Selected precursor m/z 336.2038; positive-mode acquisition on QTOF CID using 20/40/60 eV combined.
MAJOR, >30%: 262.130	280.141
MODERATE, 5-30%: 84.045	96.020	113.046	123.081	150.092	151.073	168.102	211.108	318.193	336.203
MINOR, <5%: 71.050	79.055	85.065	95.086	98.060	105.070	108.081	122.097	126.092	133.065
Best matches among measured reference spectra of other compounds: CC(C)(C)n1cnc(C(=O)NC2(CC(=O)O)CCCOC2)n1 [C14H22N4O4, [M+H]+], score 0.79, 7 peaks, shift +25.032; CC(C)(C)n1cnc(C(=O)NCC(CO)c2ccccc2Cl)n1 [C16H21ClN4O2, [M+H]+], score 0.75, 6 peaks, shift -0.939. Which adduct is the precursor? [M+H]+. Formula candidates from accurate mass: C16H25N5O3 (+2.3 ppm), C14H22FN9 (-5.1 ppm), C11H23F2N9O (-8.5 ppm); 18 CHNOPSFCl formulas within 10 ppm. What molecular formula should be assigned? C16H25N5O3. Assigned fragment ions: 280.141 C12H18N5O3+, 262.130 C12H16N5O2+, 168.102 C9H14NO2+, 113.046 C3H5N4O+, 96.020 C3H2N3O+. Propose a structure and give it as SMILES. CC(C)(C)n1cnc(C(=O)NC2CCC(=O)NC2C2CCCO2)n1.
